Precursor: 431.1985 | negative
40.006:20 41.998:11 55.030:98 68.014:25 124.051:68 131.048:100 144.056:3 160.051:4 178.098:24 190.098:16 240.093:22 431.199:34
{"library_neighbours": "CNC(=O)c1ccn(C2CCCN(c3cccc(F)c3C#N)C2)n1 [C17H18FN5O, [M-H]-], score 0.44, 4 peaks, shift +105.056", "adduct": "[M-H]-", "candidate_formulas": "C20H34Cl2N4O2 (-0.2 ppm), C23H29FN2O5 (-0.6 ppm), C24H25FN6O (-3.7 ppm), C18H30ClF5N4 (-4.9 ppm); 66 CHNOPSFCl formulas within 5 ppm", "formula": "C24H25FN6O", "rdbe": "15", "class": "Organoheterocyclic compounds / Benzimidazoles", "smiles": "CN(c1nccc(=O)[nH]1)C1CCN(c2nc3ccccc3n2Cc2ccc(F)cc2)CC1", "name": "Mizolastine", "instrument": "Orbitrap ID-X, MSn scans merged into one pseudo-MS2", "collision_energy": "stepped or merged NCE 20/30/40/45/60"}
